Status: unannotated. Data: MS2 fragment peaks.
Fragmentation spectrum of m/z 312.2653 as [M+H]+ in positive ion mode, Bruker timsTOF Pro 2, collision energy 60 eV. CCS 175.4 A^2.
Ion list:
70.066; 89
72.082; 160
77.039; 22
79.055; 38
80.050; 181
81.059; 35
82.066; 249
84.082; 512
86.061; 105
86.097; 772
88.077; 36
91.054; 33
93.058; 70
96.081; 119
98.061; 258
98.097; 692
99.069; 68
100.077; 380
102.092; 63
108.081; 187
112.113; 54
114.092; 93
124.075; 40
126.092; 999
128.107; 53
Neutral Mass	311.2573
Precursor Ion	C17H34N3O2+
Fragments	126.092 C7H12NO+; 108.081 C7H10N+; 100.077 C5H10NO+; 98.097 C6H12N+; 98.061 C5H8NO+; 86.097 C5H12N+; 84.082 C5H10N+; 82.066 C5H8N+
Diagnostic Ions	100.077 = methylene-morpholinium
Formula	C17H33N3O2
Rdbe	3
Groups	amide; tertiary amine; morpholine
Smiles	CC(C(=O)N(C)C1CCCCC1)N1CCOC(CN(C)C)C1
